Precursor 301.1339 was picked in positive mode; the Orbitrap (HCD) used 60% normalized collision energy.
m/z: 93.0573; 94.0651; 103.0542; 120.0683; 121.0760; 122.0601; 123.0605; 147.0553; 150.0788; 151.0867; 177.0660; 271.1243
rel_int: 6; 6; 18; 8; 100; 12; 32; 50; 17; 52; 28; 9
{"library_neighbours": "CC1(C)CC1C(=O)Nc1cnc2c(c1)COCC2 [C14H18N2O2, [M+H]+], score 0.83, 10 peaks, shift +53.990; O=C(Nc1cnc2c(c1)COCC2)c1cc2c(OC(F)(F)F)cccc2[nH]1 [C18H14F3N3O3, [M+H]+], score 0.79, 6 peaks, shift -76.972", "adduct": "[M+H]+", "formula": "C17H17FN2O2", "precursor_ion": "C17H18FN2O2+", "fragments": "151.0867 C8H11N2O+, 147.0553 C8H7N2O+, 121.0760 C7H9N2+", "rdbe": "10", "groups": "amide; benzene ring; pyridine; aryl fluoride", "smiles": "CC(C(=O)Nc1cnc2c(c1)COCC2)c1cccc(F)c1"}
